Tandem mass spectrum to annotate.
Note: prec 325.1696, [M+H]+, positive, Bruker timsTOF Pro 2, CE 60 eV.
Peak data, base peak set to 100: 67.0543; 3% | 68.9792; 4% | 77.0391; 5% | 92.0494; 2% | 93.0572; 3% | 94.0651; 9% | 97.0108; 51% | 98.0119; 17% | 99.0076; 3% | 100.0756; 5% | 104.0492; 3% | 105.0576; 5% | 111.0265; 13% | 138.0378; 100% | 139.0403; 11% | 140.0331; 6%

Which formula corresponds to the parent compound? C15H24N4O2S
SMILES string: CN1CCOC(CN(CC(N)=O)Cc2nc3c(s2)CCC3)C1
What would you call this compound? 2-[({4H,5H,6H-cyclopenta[d][1,3]thiazol-2-yl}methyl)[(4-methylmorpholin-2-yl)methyl]amino]acetamide
